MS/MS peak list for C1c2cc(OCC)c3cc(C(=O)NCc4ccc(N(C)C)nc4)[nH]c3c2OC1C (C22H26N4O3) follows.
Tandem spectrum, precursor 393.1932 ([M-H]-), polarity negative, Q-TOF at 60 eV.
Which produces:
172.0405, 100 (C10H6NO2-);
186.0557, 31 (C11H8NO2-);
168.0453, 31 (C11H6NO-);
144.0453, 25 (C9H6NO-);
251.0934, 16;
266.1180, 6;
117.0227, 5;
349.1302, 5 (C19H17N4O3-)
Collision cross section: 214.2
